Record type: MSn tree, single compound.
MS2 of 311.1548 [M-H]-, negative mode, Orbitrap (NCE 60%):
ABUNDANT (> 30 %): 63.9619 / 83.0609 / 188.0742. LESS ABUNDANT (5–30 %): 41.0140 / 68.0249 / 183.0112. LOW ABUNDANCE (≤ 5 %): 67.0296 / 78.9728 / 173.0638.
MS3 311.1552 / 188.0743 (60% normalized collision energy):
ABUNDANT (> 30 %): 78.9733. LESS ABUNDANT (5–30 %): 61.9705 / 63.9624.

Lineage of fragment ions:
C14H23N4O2S-, minus C6H9N3 gives C8H14NO2S-
- Which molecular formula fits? C14H24N4O2S
- Proposed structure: CC(C)n1ncnc1CNS(=O)(=O)CC12CCC(CC1)C2
